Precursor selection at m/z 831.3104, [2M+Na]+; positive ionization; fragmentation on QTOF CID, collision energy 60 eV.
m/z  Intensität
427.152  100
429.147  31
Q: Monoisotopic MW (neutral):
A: 404.1615
Q: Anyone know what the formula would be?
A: C20H25ClN4O3
Q: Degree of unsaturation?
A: 10
